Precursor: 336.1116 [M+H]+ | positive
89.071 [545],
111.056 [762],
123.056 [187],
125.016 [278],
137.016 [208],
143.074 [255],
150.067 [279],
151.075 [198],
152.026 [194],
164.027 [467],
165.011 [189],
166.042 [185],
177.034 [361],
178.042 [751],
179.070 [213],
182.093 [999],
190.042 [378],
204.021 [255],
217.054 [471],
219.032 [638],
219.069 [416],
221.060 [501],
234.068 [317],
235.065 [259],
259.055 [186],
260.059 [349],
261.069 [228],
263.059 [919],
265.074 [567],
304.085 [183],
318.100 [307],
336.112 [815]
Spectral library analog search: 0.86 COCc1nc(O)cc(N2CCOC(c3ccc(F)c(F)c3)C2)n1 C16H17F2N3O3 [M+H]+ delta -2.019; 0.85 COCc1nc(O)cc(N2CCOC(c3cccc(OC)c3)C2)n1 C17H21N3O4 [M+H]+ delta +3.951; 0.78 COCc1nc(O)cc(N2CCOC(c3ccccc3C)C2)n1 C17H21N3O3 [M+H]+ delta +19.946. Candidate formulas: C16H18ClN3O3 (+2.0 ppm), C15H23Cl2NO3 (-3.5 ppm), C16H18ClF4N (-6.2 ppm), C8H23FN5O2PS2 (+8.5 ppm), C13H17F3N3O2P (+9.8 ppm); 73 CHNOPSFCl formulas within 10 ppm. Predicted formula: C16H18ClN3O3. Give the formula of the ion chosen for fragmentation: C16H19ClN3O3+. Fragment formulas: 182.093 C8H12N3O2+; 178.042 C10H9ClN+; 111.056 C5H7N2O+. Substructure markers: 125.016 = chlorobenzyl. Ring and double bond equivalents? 9. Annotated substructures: methoxy; benzene ring; morpholine; pyrimidine; aryl chloride. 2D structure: COCc1nc(O)cc(N2CCOC(c3ccc(Cl)cc3)C2)n1. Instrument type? Bruker timsTOF Pro 2. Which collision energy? 40 eV. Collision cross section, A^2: 182.7.
